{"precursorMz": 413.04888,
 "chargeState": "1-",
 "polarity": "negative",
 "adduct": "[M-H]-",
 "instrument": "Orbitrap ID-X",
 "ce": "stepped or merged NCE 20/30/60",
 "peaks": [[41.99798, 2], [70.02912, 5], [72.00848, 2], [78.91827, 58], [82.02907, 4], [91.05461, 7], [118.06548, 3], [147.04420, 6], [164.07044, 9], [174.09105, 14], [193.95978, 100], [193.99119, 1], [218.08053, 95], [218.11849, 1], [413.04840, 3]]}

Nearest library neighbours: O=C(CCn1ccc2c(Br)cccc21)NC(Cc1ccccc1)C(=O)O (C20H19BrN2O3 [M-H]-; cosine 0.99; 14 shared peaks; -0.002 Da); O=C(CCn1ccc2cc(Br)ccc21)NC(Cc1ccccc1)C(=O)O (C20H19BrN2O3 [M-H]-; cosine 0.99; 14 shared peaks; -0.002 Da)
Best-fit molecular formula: C20H19BrN2O3
Annotate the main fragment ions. 218.08053 C12H12NO3-, 193.95978 C8H5BrN-, 174.09105 C11H12NO-, 164.07044 C9H10NO2-, 78.91827 Br-
Which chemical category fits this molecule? Organic acids and derivatives > Carboxylic acids and derivatives > Amino acids, peptides, and analogues
2D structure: O=C(CCn1ccc2ccc(Br)cc21)NC(Cc1ccccc1)C(=O)O
